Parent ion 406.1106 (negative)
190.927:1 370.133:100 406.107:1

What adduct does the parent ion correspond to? [M+Cl]-. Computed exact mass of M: 371.1416. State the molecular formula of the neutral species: C18H21N5O2S. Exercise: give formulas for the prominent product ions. 370.133 C18H20N5O2S-. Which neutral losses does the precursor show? ClH (hydrogen chloride) to 370.133. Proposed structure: Cc1ccc(C)c(S(=O)(=O)NCCNc2ccc(-n3cccc3)nn2)c1. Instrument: Orbitrap ID-X. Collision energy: NCE 15.
